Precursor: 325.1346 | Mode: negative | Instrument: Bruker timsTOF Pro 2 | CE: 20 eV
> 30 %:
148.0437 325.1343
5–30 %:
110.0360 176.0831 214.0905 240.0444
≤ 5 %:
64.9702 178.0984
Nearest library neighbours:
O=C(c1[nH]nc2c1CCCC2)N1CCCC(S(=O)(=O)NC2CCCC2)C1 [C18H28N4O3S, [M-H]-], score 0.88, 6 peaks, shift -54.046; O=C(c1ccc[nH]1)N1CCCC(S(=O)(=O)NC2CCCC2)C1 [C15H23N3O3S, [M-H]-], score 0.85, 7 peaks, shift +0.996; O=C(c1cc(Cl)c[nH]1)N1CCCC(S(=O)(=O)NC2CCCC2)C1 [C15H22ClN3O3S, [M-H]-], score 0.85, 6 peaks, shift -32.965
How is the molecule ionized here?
[M-H]-
From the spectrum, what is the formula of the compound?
C14H22N4O3S
Suggested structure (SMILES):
[nH]1ccc(C(=O)N2CCCC(S(=O)(=O)NC3CCCC3)C2)n1
